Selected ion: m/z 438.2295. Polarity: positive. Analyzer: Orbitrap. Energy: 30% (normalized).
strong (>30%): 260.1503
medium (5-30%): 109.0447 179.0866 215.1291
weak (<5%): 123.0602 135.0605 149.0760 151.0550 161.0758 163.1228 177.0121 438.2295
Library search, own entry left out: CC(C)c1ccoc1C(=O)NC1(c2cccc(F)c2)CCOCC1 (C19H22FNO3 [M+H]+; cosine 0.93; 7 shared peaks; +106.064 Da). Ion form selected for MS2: [M+H]+. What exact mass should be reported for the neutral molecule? 437.2227. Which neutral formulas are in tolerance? C16H32FN7O4S (+0.4 ppm), C24H28FN5O2 (-1.1 ppm), C22H27F4N5 (+4.5 ppm); 50 CHNOPSFCl formulas within 5 ppm. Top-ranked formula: C24H28FN5O2. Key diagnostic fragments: 109.0447 = fluorobenzyl. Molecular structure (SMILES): Cc1cc(C)nc(-n2nc(C)c(CC(=O)NC3(c4ccc(F)cc4)CCOCC3)c2C)n1.
